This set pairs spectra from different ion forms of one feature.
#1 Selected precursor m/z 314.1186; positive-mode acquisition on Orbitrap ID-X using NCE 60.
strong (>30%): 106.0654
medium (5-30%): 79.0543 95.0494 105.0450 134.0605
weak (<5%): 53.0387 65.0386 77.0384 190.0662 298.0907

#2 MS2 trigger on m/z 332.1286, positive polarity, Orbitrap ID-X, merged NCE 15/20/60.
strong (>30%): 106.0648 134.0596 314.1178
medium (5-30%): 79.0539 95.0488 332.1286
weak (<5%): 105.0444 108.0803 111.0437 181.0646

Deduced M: 331.1219 from 314.1186 as [M+H-H2O]+; 331.1213 from 332.1286 as [M+H]+.
1. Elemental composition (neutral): C21H17NO3
2. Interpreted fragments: from the [M+H-H2O]+ precursor, 134.0605 C8H8NO+, 106.0654 C7H8N+, 95.0494 C6H7O+, 79.0543 C6H7+
3. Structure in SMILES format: c1cccc(N(C)C(=O)c2ccccc2-c2ccccc2C(=O)O)c1
